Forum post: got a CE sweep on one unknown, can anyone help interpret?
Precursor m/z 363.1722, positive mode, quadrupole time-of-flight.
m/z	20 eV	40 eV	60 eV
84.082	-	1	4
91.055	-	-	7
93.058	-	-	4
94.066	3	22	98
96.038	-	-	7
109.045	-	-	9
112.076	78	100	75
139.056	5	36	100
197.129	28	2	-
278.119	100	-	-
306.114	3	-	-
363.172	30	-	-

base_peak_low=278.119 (C15H17FNO3+); base_peak_high=139.056 (C8H8FO+)
ADDUCT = [M+H]+
FRAGMENTS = 278.119 C15H17FNO3+, 139.056 C8H8FO+, 112.076 C6H10NO+
FORMULA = C19H23FN2O4
SMILES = COc1ccc(CC(=O)N2C(C(=O)NC3CC3)CC3OCCC32)c(F)c1
